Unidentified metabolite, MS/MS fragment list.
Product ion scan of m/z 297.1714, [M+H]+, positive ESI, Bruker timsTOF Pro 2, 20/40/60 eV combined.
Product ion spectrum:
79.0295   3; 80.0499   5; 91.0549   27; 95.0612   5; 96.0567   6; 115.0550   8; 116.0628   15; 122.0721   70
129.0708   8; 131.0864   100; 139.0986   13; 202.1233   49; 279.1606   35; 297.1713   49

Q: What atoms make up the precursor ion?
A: C17H21N4O+
Q: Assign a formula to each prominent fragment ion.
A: 202.1233 C13H16NO+, 131.0864 C10H11+, 122.0721 C6H8N3+
Q: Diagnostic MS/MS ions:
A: 91.0549 = benzyl/tropylium
Q: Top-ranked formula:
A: C17H20N4O
Q: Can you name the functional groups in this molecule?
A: amide; benzene ring; pyrimidine
Q: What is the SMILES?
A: O=C(Cc1ccc2c(c1)CCC2)NCCNc1ncccn1
